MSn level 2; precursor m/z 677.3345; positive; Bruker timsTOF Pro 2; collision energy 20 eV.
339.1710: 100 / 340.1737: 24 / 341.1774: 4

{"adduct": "[2M+H]+", "formula": "C20H22N2O3"}
